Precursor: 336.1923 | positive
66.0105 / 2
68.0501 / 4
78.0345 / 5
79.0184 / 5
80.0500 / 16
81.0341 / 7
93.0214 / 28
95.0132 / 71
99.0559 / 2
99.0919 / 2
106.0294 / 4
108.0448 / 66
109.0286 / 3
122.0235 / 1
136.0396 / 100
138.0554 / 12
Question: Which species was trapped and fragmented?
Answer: [M+H]+
Question: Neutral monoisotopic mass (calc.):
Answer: 335.1845
Question: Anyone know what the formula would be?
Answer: C17H25N3O4
Question: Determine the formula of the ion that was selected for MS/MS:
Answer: C17H26N3O4+
Question: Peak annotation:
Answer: 136.0396 C7H6NO2+; 108.0448 C6H6NO+; 95.0132 C5H3O2+
Question: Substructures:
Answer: amide, methoxy, carbamate, pyridine
Question: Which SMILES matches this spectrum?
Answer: COc1ccc(C(=O)N2CCCN(C(=O)OCC(C)C)CC2)cn1
Question: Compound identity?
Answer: 2-methylpropyl 4-(6-methoxypyridine-3-carbonyl)-1,4-diazepane-1-carboxylate
Question: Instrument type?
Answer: Bruker timsTOF Pro 2
Question: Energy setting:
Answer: 60 eV
Question: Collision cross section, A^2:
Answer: 182.6
